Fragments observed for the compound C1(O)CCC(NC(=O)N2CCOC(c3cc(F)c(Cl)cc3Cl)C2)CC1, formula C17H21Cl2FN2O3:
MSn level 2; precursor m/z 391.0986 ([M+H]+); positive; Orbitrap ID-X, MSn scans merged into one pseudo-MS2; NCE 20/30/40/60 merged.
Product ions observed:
45.034 <6> C2H5O+, 81.070 <7> C6H9+, 120.037 <4> C8H5F+, 135.048 <14>, 153.998 <4> C8H4ClF+, 155.006 <6> C8H5ClF+, 161.064 <4>, 170.017 <4> C8H6ClFN+, 171.025 <7>, 176.967 <14> C7H4Cl2F+,
180.014 <4> C10H6ClF+, 182.017 <18> C9H6ClFN+, 190.983 <4> C8H6Cl2F+, 196.032 <9> C10H8ClFN+, 197.040 <7>, 204.986 <3>, 205.994 <9> C8H7Cl2FN+, 232.009 <14> C10H9Cl2FN+, 250.020 <100> C10H11Cl2FNO+, 391.098 <11> C17H22Cl2FN2O3+
